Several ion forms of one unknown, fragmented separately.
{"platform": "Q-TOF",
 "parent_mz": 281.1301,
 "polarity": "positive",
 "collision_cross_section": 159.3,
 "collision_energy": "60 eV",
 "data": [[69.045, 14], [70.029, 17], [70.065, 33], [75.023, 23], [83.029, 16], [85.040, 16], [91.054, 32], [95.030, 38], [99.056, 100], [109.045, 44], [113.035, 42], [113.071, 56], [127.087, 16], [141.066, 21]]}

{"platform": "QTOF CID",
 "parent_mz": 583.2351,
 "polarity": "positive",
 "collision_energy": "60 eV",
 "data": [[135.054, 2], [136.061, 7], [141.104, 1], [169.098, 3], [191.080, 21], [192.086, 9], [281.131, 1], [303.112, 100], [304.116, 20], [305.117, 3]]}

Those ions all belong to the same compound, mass 280.1228 from 281.1301 as [M+H]+; 280.1229 from 583.2351 as [2M+Na]+.
1. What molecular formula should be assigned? C14H17FN2O3
2. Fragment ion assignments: from the [2M+Na]+ precursor, 303.112 C14H17FN2NaO3+
3. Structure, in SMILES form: CCN1CCN(CCOc2ccccc2F)C(=O)C1=O
4. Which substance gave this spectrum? 1-ethyl-4-[2-(2-fluorophenoxy)ethyl]piperazine-2,3-dione
